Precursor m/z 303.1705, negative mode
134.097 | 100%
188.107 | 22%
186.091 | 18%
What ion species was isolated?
[M-H]-
Top-ranked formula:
C17H24N2O3
What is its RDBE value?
7
Compound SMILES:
CCN1CCOC(CC(=O)Nc2ccc(C(C)C)cc2)C1=O
Instrument:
Orbitrap ID-X
CE:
NCE 60%
